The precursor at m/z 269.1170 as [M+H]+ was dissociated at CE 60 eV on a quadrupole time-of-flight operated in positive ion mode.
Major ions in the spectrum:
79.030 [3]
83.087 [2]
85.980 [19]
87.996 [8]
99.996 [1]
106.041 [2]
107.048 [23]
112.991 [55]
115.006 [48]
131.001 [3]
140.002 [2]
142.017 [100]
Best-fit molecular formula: C12H17ClN4O
Which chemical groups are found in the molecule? amide, pyrimidine, aryl chloride
What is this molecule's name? 2-[(5-chloropyrimidin-2-yl)amino]-N-cyclohexylacetamide
Structure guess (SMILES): O=C(CNc1ncc(Cl)cn1)NC1CCCCC1
